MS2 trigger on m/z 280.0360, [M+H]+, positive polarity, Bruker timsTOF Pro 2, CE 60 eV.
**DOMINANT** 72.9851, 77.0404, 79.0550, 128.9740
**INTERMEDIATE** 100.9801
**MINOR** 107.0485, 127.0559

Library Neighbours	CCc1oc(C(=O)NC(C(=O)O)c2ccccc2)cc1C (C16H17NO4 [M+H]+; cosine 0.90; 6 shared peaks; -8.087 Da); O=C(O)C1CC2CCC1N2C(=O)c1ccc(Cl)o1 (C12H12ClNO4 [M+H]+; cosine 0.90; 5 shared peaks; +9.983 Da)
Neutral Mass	279.0298
Candidate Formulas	C8H11Cl2N5O2 (-0.9 ppm), C13H10ClNO4 (-4.0 ppm), C10H11ClFNO5 (-8.1 ppm); 44 CHNOPSFCl formulas within 10 ppm
Formula	C13H10ClNO4
Fragments	128.9740 C5H2ClO2+; 107.0485 C7H7O+; 100.9801 C4H2ClO+; 79.0550 C6H7+; 77.0404 C6H5+; 72.9851 C3H2Cl+
Smiles	O=C(NC(C(=O)O)c1ccccc1)c1ccc(Cl)o1
